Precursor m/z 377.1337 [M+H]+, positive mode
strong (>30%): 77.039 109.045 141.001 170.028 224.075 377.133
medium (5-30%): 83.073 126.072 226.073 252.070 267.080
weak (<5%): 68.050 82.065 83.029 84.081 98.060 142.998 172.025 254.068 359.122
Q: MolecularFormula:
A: C19H21FN2O3S
Q: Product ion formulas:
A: 267.080 C12H15N2O3S+, 252.070 C12H14NO3S+, 126.072 C7H9FN+, 109.045 C7H6F+, 84.081 C5H10N+, 83.073 C5H9N+, 82.065 C5H8N+, 77.039 C6H5+
Q: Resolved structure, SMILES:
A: O=C(NCc1cccc(F)c1)C1CCCN(S(=O)(=O)c2ccccc2)C1
Q: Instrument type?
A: Bruker timsTOF Pro 2
Q: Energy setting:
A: 20/40/60 eV combined
Q: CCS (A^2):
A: 185.2
